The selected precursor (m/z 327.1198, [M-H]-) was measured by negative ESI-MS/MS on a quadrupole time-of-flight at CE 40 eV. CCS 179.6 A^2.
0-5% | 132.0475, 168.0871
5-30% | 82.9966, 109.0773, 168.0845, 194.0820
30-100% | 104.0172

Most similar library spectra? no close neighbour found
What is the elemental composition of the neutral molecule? C15H24N2O2S2
Identify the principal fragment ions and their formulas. 109.0773 C6H9N2-; 104.0172 C3H6NOS-; 82.9966 C4H3S-
Substructures: alcohol; urea; thioether; thiophene
Deduced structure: CC(C)CC(NC(=O)NCC1(O)CCSC1)c1cccs1
Compound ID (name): 3-[(3-hydroxythiolan-3-yl)methyl]-1-[3-methyl-1-(thiophen-2-yl)butyl]urea
